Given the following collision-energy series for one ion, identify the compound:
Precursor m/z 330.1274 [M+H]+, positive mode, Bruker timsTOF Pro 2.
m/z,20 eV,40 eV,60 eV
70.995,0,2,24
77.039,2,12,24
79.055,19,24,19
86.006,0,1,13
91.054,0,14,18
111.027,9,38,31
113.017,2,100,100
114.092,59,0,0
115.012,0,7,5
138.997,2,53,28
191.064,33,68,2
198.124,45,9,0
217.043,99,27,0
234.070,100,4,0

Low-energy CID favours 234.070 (C11H12N3OS+), whereas high-energy CID favours 113.017 (C4H5N2S+).
Question: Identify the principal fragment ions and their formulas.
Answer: 234.070 C11H12N3OS+; 217.043 C11H9N2OS+; 191.064 C10H11N2S+; 138.997 C5H3N2OS+; 114.092 C6H12NO+; 113.017 C4H5N2S+; 91.054 C7H7+; 86.006 C3H4NS+
Question: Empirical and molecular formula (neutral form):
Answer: C17H19N3O2S
Question: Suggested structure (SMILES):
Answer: O=C(Nc1nc(Cc2ccccc2)cs1)NC1C=CC(CO)C1
